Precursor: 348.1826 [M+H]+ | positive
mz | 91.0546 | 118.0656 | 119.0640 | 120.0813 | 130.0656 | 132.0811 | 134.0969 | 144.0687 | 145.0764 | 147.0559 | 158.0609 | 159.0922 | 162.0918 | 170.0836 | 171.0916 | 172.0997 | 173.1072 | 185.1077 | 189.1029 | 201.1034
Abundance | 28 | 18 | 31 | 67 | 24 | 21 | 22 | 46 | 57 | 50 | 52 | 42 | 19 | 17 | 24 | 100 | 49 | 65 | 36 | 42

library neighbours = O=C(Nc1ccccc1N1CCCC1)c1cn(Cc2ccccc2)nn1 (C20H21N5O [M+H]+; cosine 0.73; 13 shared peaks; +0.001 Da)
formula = C20H21N5O
fragments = 173.1072 C11H13N2+; 172.0997 C11H12N2+; 159.0922 C10H11N2+; 158.0609 C10H8NO+; 147.0559 C8H7N2O+; 145.0764 C9H9N2+; 144.0687 C9H8N2+; 120.0813 C8H10N+
rdbe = 13
name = 1-(3-methylphenyl)-N-[2-(pyrrolidin-1-yl)phenyl]-1H-1,2,3-triazole-4-carboxamide
smiles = c1ccc(-n2cc(C(=O)Nc3ccccc3N3CCCC3)nn2)cc1C
instrument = Bruker timsTOF Pro 2
collision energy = 40 eV
ccs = 190.6
